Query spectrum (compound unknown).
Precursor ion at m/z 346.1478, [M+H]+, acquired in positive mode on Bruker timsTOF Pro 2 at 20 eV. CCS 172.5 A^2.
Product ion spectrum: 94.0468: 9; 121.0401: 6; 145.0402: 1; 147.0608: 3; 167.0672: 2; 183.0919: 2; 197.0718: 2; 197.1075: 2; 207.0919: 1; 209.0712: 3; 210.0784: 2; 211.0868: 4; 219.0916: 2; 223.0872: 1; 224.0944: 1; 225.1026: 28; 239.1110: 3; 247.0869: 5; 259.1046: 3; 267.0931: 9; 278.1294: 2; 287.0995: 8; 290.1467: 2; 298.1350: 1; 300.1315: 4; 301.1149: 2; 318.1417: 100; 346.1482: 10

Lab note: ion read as [M+H]+, so M = 346.1478 - 1.0073 = 345.1405 Da.
Candidates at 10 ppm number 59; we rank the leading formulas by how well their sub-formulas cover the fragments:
C17H17F2N5O +1.2 ppm, 98%
C9H19ClF3N9 +0.3 ppm, 91%
C19H21ClFN3 -0.8 ppm, 80%
Going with C17H17F2N5O here - most fragments fit it, +1.2 ppm off, RDBE 11.
Observed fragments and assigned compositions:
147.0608 C10H8F+, loss of C7H10FN5O
94.0468 C3H6F2N+, loss of C14H12N4O
Bond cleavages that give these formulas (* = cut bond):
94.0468 *C(C(F)F)N(*)C
Everything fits c1cccc(CCC(C(F)F)N(C)C(=O)c2ccn3nnnc3c2)c1, a C17H17F2N5O molecule.
